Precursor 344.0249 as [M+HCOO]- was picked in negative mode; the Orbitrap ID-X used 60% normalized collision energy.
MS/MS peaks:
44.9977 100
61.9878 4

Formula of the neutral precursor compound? C11H14BrN3O2. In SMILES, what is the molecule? CN(C)c1ncc(Br)cc1C(=O)N1CC(O)C1.
